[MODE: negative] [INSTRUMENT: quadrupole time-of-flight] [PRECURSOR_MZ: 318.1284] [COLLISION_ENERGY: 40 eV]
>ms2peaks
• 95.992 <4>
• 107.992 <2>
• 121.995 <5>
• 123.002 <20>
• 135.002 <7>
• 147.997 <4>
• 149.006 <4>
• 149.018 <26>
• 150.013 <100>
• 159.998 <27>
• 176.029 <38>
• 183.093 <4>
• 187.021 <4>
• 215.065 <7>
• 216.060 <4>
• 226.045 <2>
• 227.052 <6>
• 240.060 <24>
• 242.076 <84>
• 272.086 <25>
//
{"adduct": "[M-H]-", "neutral_mass": "319.1354", "candidate_formulas": "C16H21N3O2S (+0.7 ppm), C14H26NO3PS (-4.5 ppm), C13H22ClF4NO (+9.6 ppm); 42 CHNOPSFCl formulas within 10 ppm", "formula": "C16H21N3O2S", "fragments": "242.076 C13H12N3S-; 176.029 C8H6N3S-; 150.013 C6H4N3S-", "groups": "thiophene; pyrimidine", "smiles": "CCOC1CC(Nc2ncnc3sccc23)C12CCOCC2"}
